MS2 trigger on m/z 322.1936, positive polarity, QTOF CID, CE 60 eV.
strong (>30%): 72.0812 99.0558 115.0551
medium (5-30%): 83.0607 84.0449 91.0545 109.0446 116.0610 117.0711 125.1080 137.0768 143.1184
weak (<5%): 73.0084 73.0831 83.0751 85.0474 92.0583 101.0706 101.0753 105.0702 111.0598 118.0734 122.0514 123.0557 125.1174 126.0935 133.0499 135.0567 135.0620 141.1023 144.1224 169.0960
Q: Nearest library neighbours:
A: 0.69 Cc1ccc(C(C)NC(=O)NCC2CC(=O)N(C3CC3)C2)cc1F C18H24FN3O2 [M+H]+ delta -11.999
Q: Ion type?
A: [M+H]+
Q: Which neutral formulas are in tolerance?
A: C14H25F2N3O3 (-0.2 ppm), C17H24FN3O2 (+3.3 ppm), C12H25ClFN7 (+6.0 ppm), C14H25F6N (-8.7 ppm), C15H32NO2PS (-8.8 ppm); 19 CHNOPSFCl formulas within 10 ppm
Q: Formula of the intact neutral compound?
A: C17H24FN3O2
Q: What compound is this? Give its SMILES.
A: Cc1cc(F)ccc1CCNC(=O)NC1CCN(C(C)C)C1=O
Q: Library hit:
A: 1-[2-(4-fluoro-2-methylphenyl)ethyl]-3-[2-oxo-1-(propan-2-yl)pyrrolidin-3-yl]urea
